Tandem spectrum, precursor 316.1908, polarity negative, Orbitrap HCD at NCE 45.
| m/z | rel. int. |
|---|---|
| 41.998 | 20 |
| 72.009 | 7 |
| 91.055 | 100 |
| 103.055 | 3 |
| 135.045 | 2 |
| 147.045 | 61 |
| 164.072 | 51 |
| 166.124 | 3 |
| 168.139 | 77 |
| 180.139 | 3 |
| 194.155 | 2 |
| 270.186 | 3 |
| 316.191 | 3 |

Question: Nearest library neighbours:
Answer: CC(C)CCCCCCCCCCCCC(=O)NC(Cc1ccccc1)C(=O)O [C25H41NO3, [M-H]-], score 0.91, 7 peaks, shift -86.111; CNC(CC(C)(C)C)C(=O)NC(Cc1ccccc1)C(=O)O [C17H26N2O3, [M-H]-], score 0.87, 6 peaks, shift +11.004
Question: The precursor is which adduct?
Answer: [M-H]-
Question: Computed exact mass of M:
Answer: 317.1991
Question: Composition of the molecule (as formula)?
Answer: C19H27NO3
Question: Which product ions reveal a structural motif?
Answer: 41.998 = cyanate
Question: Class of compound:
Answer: Organic acids and derivatives > Carboxylic acids and derivatives > Amino acids, peptides, and analogues
Question: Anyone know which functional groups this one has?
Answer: carboxylic acid; amide; benzene ring
Question: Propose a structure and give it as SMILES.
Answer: O=C(O)C(Cc1ccccc1)NC(=O)C1CCC(C(C)C)CC1
Question: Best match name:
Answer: nateglinide
